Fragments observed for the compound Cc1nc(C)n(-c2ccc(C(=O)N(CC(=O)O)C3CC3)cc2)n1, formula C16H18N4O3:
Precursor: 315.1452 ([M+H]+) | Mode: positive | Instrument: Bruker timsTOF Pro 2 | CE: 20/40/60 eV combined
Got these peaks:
104.0511 2
131.0615 6
145.0772 4
172.0878 7 C10H10N3+
173.0955 54
187.1113 3
202.0996 5 C11H12N3O+
216.1146 3
218.0935 20
229.1099 3 C12H13N4O+
230.1278 3
241.1097 7 C13H13N4O+
243.1250 4 C13H15N4O+
257.1404 3 C14H17N4O+
271.1566 13 C15H19N4O+
315.1464 100 C16H19N4O3+
CCS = 181.0
